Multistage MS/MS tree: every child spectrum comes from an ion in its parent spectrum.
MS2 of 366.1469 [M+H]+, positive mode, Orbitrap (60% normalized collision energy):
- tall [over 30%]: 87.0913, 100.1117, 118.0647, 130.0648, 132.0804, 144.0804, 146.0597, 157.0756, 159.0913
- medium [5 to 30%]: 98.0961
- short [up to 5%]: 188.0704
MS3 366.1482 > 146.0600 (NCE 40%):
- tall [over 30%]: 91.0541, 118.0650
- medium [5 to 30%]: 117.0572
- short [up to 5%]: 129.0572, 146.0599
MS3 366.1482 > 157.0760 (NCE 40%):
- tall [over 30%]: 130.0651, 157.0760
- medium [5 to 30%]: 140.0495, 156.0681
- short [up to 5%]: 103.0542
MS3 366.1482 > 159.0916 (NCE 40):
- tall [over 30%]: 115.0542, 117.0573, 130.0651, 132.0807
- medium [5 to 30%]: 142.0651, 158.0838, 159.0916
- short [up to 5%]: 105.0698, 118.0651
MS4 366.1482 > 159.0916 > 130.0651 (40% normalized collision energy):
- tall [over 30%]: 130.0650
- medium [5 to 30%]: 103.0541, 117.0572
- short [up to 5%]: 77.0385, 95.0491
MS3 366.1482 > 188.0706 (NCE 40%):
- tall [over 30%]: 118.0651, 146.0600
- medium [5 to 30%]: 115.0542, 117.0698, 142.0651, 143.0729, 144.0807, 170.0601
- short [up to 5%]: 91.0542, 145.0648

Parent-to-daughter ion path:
C17H24N3O4S+ -(C7H15NO4S)-> C10H9N2+
C17H24N3O4S+ -(C7H13NO4S)-> C10H11N2+ -(CH3N)-> C9H8N+
C17H24N3O4S+ -(C6H14N2O2S)-> C11H10NO2+
1. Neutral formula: C17H23N3O4S
2. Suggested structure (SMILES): CC1CCN(S(=O)(=O)NC(Cc2c[nH]c3ccccc23)C(=O)O)CC1
